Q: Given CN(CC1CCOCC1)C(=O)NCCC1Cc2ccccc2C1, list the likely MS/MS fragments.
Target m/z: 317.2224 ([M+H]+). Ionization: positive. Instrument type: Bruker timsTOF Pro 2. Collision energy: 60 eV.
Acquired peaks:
strong (>30%): 79.0547 [C6H7+] 81.0705 [C6H9+] 99.0807 [C6H11O+] 117.0702 [C9H9+]
medium (5-30%): 69.0706 [C5H9+] 91.0547 [C7H7+] 105.0706 [C8H9+] 115.0544 [C9H7+] 128.0623 [C10H8+] 129.0702 [C10H9+] 130.0774 [C10H10+] 145.1017 [C11H13+]
